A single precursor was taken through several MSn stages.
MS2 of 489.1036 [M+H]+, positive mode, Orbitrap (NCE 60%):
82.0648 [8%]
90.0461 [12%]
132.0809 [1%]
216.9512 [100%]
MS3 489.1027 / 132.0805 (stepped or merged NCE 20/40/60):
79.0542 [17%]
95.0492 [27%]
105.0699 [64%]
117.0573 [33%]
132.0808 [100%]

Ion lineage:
C23H26IN2O2+, minus C14H16INO2 gives C9H10N+
1. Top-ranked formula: C23H25IN2O2
2. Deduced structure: O=C1CCC(c2ccccc2)(C2CCN(Cc3ccc(I)cc3)CC2)C(=O)N1
3. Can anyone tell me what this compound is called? mAChR-IN-1
